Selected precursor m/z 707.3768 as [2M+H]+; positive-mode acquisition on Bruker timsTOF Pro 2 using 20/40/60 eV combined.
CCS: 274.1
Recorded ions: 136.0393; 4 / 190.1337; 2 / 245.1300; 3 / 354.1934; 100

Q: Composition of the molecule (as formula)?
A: C19H23N5O2
Q: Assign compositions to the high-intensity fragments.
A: 354.1934 C19H24N5O2+; 245.1300 C14H17N2O2+; 136.0393 C7H6NO2+
Q: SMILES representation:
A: O=C(c1coc(C2CC2)n1)N1CC(c2nc(C3CC3)n[nH]2)C(C2CC2)C1
